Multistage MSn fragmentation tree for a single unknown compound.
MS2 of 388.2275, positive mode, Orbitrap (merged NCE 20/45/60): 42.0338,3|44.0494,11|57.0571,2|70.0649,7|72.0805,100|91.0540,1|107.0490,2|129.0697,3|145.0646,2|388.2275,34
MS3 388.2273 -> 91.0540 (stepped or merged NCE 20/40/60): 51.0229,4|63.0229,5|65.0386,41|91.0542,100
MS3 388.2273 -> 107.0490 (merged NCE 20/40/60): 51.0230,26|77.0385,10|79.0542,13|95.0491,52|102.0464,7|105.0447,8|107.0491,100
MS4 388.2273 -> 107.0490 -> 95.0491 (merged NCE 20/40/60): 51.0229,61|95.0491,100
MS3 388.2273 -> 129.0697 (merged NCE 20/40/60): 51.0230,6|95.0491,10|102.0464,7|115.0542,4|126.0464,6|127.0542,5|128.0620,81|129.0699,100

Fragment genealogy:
C26H30NO2+ -(C19H23NO2)-> C7H7+
C26H30NO2+ -(C19H23NO)-> C7H7O+ -(C)-> C6H7O+
C26H30NO2+ -(C16H21NO2)-> C10H9+
{"adduct": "[M+H]+", "formula": "C26H29NO2", "class": "Phenylpropanoids and polyketides / Stilbenes", "smiles": "CCC(=C(c1ccc(O)cc1)c1ccc(OCCN(C)C)cc1)c1ccccc1", "name": "4-Hydroxytamoxifen", "reported_from": "Penicillium aurantiacobrunneum"}
